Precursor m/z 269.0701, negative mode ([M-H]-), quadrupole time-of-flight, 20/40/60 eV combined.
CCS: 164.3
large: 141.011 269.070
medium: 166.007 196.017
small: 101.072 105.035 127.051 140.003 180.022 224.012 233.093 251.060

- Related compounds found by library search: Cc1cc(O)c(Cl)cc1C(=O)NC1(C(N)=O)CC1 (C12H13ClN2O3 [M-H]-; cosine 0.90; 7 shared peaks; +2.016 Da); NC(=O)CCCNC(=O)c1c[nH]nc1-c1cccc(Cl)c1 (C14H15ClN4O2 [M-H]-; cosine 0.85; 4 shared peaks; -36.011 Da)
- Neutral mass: 270.0771
- Best-fit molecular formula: C12H15ClN2O3
- Proposed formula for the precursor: C12H14ClN2O3-
- Molecular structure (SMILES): C(NC(=O)c1cc(Cl)c(O)cc1C)C(=O)NCC
